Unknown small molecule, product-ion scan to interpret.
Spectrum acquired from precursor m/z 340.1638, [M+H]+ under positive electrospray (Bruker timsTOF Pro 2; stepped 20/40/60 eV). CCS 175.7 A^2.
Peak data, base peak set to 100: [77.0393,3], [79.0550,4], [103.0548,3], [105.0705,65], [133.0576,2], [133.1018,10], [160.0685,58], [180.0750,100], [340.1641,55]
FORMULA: C17H20F3N3O
SMILES: Cc1ccc(CC(C)C(=O)Nc2c(C)c(C(F)(F)F)nn2C)cc1
NAME: N-[1,4-dimethyl-3-(trifluoromethyl)-1H-pyrazol-5-yl]-2-methyl-3-(4-methylphenyl)propanamide
